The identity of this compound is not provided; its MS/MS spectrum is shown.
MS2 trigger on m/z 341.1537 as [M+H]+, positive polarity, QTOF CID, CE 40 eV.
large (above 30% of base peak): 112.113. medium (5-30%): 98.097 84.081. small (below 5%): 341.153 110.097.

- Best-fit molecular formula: C16H24N2O4S
- Proposed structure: O=S(=O)(c1cccc2c1OCCO2)N(C)CC1CCCN1CC
